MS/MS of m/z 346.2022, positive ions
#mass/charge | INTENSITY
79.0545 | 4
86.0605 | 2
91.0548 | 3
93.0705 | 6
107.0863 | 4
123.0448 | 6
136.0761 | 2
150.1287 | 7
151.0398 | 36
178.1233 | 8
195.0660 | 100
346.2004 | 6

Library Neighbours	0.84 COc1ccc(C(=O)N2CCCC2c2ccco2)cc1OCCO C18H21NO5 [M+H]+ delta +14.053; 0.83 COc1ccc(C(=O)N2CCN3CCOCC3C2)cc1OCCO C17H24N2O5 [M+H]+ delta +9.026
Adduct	[M+H]+
Candidate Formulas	C17H28FNO5 (-0.7 ppm), C20H27NO4 (+2.7 ppm), C18H26F3NO2 (+9.7 ppm); 28 CHNOPSFCl formulas within 10 ppm
Formula	C20H27NO4
Groups	amide; alcohol; methoxy; benzene ring; piperidine
Smiles	COc1ccc(C(=O)N2CCCC3(CC=CCC3)C2)cc1OCCO
Name	2-(5-{2-azaspiro[5.5]undec-8-ene-2-carbonyl}-2-methoxyphenoxy)ethan-1-ol
Instrument	Bruker timsTOF Pro 2
Collision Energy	40 eV
Ccs	182.6
